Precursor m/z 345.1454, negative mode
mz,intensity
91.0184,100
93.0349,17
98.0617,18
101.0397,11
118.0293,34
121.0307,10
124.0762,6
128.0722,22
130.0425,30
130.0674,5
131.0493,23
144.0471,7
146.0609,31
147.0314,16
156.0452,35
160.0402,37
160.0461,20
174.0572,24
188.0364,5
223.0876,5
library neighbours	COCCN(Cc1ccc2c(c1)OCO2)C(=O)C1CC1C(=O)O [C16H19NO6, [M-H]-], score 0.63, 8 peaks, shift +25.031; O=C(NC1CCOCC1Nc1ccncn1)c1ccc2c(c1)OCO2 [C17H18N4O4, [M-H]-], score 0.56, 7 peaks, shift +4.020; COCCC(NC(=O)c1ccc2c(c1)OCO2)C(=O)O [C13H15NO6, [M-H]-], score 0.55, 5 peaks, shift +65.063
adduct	[M-H]-
formula	C18H22N2O5
fragments	174.0572 C10H8NO2-; 160.0402 C9H6NO2-; 156.0452 C10H6NO-; 146.0609 C9H8NO-; 131.0493 C9H7O-; 130.0425 C9H6O-; 118.0293 C7H4NO-; 91.0184 C6H3O-
smiles	O=C(CN1CCCCC(O)C1=O)NC1(c2ccc3c(c2)OCO3)CC1
name	N-[1-(1,3-dioxaindan-5-yl)cyclopropyl]-2-(3-hydroxy-2-oxoazepan-1-yl)acetamide
instrument	Bruker timsTOF Pro 2
collision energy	60 eV
ccs	183.4
